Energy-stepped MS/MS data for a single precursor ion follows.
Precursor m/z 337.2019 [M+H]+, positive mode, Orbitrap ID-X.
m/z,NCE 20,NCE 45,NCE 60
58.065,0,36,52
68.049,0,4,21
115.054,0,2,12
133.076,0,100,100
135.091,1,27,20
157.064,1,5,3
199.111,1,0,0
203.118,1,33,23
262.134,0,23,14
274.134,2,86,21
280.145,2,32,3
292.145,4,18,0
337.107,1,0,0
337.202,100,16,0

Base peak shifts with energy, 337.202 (C20H25N4O+) first, then 133.076 (C8H9N2+) at the top of the ramp.
What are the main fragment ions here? 292.145 C18H18N3O+, 280.145 C17H18N3O+, 274.134 C18H16N3+, 262.134 C17H16N3+, 203.118 C12H15N2O+, 135.091 C8H11N2+, 133.076 C8H9N2+, 115.054 C9H7+
Formula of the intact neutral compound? C20H24N4O
Inferred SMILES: CCN1CCc2c(cccc2NC(=O)c2cc(C)nc(C3CC3)n2)C1
